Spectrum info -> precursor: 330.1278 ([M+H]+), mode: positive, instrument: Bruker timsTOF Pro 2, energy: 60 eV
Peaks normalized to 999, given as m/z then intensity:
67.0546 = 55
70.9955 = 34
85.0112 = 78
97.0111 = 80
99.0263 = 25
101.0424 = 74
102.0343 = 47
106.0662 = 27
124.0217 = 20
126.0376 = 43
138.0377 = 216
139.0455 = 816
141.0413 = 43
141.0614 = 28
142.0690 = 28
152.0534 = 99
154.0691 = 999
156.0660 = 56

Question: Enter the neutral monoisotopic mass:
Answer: 329.1198
Question: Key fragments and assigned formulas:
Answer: 154.0691 C8H12NS+, 139.0455 C7H9NS+, 138.0377 C7H8NS+
Question: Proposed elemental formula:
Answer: C17H19N3O2S
Question: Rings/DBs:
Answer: 10
Question: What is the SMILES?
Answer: CCc1nc(CCNC(=O)COc2ccc(C#N)cc2)sc1C
